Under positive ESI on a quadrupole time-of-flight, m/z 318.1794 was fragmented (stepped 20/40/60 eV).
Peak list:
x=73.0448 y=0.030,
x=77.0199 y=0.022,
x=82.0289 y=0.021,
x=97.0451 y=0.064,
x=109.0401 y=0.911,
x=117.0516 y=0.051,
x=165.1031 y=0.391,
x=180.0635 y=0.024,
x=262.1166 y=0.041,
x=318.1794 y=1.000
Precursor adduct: [M+H]+
If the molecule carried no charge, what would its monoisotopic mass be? 317.1715
Best-fit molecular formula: C15H22F3N3O
Neutral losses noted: C4H8 (butene) to 262.1166
What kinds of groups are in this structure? amide, pyrazole, trifluoromethyl
Compound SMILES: Cc1c(C(=O)N2CC(C)(CC(F)(F)F)C2)cnn1CC(C)C
